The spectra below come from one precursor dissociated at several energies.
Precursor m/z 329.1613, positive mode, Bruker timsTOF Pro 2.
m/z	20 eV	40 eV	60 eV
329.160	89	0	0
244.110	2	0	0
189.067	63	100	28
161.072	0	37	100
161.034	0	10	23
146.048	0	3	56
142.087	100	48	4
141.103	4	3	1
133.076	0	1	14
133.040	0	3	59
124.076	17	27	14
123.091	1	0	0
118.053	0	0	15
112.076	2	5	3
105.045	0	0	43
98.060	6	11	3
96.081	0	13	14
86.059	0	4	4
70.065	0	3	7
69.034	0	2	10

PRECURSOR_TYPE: [M+H]+. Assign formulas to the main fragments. 189.067 C10H9N2O2+; 161.072 C9H9N2O+; 161.034 C8H5N2O2+; 146.048 C8H6N2O+; 133.076 C8H9N2+; 133.040 C7H5N2O+; 124.076 C7H10NO+; 118.053 C7H6N2+. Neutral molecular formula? C17H20N4O3. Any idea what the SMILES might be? CCn1c(=O)[nH]c2ccc(C(=O)N3CC(N4CCCC4=O)C3)cc21.
